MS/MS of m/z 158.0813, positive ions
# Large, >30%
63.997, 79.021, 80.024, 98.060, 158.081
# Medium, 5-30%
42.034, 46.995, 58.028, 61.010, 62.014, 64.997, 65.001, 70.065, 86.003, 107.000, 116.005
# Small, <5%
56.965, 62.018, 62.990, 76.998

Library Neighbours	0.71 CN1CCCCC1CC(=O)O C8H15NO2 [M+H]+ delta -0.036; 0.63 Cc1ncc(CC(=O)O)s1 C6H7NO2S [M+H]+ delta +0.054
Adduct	[M+H]+
Neutral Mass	157.0739
Formula	C7H11NO3
Fragments	98.060 C5H8NO+, 70.065 C4H8N+, 58.028 C2H4NO+
Smiles	CN1C(=O)CCC1CC(=O)O
Name	2-(1-methyl-5-oxopyrrolidin-2-yl)acetic acid
Instrument	Orbitrap ID-X
Collision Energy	stepped or merged NCE 20/30/60
